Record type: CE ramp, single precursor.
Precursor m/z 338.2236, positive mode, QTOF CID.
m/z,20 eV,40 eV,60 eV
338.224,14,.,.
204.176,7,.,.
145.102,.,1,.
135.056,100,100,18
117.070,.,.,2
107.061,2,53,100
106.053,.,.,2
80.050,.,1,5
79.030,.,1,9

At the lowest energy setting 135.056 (C7H7N2O+) is the base peak; at the highest, 107.061 (C6H7N2+) is.
{"adduct": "[M+H]+", "formula": "C21H27N3O", "smiles": "C1CCC(c2ccc(C(C)C)cc2)N(C(=O)CCc2cnccn2)C1", "name": "1-{2-[4-(propan-2-yl)phenyl]piperidin-1-yl}-3-(pyrazin-2-yl)propan-1-one"}
